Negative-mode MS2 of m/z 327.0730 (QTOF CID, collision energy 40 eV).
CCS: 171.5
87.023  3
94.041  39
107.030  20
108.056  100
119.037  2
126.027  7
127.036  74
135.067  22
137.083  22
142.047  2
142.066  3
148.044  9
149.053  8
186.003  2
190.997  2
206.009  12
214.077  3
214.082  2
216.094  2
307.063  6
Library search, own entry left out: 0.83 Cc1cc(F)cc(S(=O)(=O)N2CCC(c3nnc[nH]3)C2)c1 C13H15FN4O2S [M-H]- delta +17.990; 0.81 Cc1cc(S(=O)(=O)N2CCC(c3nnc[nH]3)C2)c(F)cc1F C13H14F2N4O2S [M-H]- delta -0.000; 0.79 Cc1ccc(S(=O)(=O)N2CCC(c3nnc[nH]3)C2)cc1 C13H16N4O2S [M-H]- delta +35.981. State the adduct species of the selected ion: [M-H]-. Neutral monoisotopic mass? 328.0806. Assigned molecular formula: C13H14F2N4O2S. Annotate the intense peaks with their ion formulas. 137.083 C6H9N4-; 135.067 C6H7N4-; 127.036 C7H5F2-; 108.056 C5H6N3-; 94.041 C4H4N3-. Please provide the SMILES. Cc1cc(F)c(S(=O)(=O)N2CCC(c3nnc[nH]3)C2)cc1F.
